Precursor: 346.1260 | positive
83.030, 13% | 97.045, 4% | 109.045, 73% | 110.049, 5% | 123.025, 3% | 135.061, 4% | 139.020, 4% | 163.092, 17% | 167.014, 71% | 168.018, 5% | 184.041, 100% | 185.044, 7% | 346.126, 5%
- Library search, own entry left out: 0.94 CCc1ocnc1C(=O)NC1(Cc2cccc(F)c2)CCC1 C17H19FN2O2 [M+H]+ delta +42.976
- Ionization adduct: [M+H]+
- What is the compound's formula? C19H17F2NO3
- Functional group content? carboxylic acid; amide; benzene ring; aryl fluoride
- Identified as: 3-fluoro-4-({1-[(3-fluorophenyl)methyl]cyclobutyl}carbamoyl)benzoic acid
- 2D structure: O=C(O)c1ccc(C(=O)NC2(Cc3cccc(F)c3)CCC2)c(F)c1
- Which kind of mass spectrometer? Bruker timsTOF Pro 2
- CE: 20/40/60 eV combined
